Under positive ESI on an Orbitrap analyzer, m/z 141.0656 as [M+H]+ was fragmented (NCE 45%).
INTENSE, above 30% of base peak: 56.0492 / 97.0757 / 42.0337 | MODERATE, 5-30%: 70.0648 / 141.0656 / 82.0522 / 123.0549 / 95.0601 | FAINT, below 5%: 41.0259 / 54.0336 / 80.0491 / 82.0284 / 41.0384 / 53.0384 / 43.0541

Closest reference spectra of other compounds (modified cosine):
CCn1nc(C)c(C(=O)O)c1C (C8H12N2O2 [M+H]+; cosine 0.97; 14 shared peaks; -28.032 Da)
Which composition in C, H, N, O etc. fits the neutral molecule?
C6H8N2O2
Exercise: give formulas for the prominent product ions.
123.0549 C6H7N2O+; 97.0757 C5H9N2+; 95.0601 C5H7N2+; 82.0522 C4H6N2+; 80.0491 C5H6N+
Mass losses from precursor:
H2O (water) to 123.0549; CO2 (carbon dioxide) to 97.0757; CH2O2 (formic acid (or H2O + CO)) to 95.0601
What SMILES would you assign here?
O=C(O)c1c(C)n[nH]c1C
